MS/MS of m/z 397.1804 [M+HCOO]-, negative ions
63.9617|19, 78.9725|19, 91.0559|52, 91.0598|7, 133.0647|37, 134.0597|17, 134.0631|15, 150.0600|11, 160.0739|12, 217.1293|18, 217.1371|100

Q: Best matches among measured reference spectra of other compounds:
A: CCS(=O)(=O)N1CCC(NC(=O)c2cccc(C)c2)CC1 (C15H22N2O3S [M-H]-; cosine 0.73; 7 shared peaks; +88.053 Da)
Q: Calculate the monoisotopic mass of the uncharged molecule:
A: 352.1821
Q: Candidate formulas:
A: C18H28N2O3S (+0.4 ppm), C18H26ClFN4 (-2.3 ppm), C13H26F2N6OS (-9.9 ppm); 46 CHNOPSFCl formulas within 10 ppm
Q: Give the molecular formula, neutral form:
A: C18H28N2O3S
Q: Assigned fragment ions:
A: 217.1371 C10H21N2OS-, 150.0600 C5H12NO2S-, 134.0631 C5H12NOS-, 134.0597 C8H8NO-, 133.0647 C9H9O-, 91.0559 C7H7-, 78.9725 HNO2S-, 63.9617 O2S-
Q: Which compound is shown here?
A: N-[1-(2,2-dimethylpropanesulfonyl)piperidin-4-yl]-2-methylbenzamide
Q: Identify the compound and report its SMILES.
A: Cc1ccccc1C(=O)NC1CCN(S(=O)(=O)CC(C)(C)C)CC1
Q: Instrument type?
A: Bruker timsTOF Pro 2
Q: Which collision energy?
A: 60 eV
Q: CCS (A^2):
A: 194.1
